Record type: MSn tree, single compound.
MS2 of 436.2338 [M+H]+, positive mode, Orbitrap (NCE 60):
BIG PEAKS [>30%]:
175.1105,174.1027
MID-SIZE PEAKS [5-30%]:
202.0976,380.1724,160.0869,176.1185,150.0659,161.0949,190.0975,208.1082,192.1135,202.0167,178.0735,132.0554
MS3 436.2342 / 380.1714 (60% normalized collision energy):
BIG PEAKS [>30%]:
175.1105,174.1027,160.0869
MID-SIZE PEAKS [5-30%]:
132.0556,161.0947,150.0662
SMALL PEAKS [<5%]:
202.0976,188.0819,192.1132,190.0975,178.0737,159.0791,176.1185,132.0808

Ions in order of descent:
C24H30N5O3+, minus C4H8 gives C20H22N5O3+
1. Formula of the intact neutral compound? C24H29N5O3
2. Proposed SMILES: c12ccc(NC(=O)c3cc(C(C)C)nc4c3c(C)nn4C(C)(C)C)cc1OCC(=O)N2C
